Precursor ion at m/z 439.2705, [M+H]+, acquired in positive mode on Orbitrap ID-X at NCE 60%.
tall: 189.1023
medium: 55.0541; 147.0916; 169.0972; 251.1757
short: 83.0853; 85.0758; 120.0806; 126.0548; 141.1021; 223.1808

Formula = C25H34N4O3
Smiles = CC(=O)N1CCc2cc(N3CC(C(=O)N4CCN(C5CCCCC5)CC4)CC3=O)ccc21
Name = 1-(1-ACETYL-2,3-DIHYDRO-1H-INDOL-5-YL)-4-(4-CYCLOHEXYLPIPERAZINE-1-CARBONYL)PYRROLIDIN-2-ONE
